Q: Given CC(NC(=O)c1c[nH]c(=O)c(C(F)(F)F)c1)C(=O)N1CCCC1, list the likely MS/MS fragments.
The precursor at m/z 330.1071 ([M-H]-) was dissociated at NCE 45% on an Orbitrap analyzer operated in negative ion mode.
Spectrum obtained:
peak 41.9981 / 31 CNO-, peak 161.0086 / 4, peak 162.0165 / 70, peak 168.0260 / 17, peak 171.0191 / 5 C9H3N2O2-, peak 188.0321 / 24, peak 189.0035 / 5, peak 211.0313 / 10, peak 215.0429 / 14, peak 231.0378 / 100, peak 259.0325 / 13, peak 310.1008 / 4 C14H14F2N3O3-, peak 330.1061 / 16 C14H15F3N3O3-
